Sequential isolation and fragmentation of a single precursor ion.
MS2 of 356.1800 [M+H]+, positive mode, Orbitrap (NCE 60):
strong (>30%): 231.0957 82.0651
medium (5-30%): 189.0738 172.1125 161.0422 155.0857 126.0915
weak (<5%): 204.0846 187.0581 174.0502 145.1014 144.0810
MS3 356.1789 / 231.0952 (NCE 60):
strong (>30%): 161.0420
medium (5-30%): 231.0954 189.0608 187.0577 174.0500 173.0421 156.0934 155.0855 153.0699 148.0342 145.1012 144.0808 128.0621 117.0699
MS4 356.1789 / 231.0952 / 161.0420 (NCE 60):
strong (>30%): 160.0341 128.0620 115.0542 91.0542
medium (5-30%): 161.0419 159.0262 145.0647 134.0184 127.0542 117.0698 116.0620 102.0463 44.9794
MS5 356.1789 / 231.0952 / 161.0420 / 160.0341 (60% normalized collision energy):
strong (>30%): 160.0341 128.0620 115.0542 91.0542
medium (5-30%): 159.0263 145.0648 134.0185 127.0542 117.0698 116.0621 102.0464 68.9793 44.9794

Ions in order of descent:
C20H26N3OS+, minus C7H11NO gives C13H15N2S+
Formula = C20H25N3OS
Smiles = Cc1sc(NC(=O)CCC2CCNC2)nc1-c1ccc2c(c1)CCC2
